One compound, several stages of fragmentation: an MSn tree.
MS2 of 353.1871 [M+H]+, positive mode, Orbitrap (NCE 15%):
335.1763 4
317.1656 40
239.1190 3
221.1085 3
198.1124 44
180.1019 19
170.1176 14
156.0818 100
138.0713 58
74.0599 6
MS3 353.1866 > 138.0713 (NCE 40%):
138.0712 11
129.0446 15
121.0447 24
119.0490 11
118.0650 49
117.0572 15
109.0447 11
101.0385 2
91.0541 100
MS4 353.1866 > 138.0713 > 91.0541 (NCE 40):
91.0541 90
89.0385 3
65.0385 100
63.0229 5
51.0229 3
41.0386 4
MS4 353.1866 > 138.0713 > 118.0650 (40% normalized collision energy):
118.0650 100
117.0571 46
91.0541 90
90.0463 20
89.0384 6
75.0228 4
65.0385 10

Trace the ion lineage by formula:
C18H26FN2O4+ -(C10H17NO4)-> C8H9FN+ -(CH2FN)-> C7H7+
C18H26FN2O4+ -(C10H17NO4)-> C8H9FN+ -(FH)-> C8H8N+
FORMULA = C18H25FN2O4
SMILES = CC(O)C(NC(=O)C1CCCC1)C(=O)NCC(O)c1ccccc1F
